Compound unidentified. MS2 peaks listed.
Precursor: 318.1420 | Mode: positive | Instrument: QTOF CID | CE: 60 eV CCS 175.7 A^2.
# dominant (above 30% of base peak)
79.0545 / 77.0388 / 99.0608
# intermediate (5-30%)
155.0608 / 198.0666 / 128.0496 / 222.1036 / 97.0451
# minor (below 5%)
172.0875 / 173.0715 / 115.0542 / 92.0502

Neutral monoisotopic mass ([M+H]+): 318.1420 - 1.0073 = 317.1347 Da
formula_candidates=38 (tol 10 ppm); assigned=C17H17F2N3O; error=+2.4 ppm; rdbe=10
My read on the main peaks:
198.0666 C11H8N3O+, loss of C6H10F2
155.0608 C10H7N2+, loss of C7H11F2NO
99.0608 C6H8F+, loss of C11H10FN3O
79.0545 C6H7+, loss of C11H11F2N3O
77.0388 C6H5+, loss of C11H13F2N3O; phenyl
The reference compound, O=C(Nc1ccc(-c2ccccc2)nn1)C1(C(F)F)CCCC1, has the formula C17H17F2N3O.
